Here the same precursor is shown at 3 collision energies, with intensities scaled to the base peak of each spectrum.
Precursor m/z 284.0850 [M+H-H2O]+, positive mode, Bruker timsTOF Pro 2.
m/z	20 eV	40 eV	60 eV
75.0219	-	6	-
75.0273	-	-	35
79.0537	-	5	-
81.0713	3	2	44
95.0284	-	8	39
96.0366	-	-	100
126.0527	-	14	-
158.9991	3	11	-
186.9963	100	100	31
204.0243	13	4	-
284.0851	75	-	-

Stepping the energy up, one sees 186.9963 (C8H5ClFO2+) lose its lead to 96.0366 (C6H5F+).
FRAGMENTS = 186.9963 C8H5ClFO2+; 96.0366 C6H5F+; 95.0284 C6H4F+; 81.0713 C6H9+
FORMULA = C14H17ClFNO3
SMILES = COc1cc(Cl)c(F)c(C(=O)NCC2CCCC2O)c1
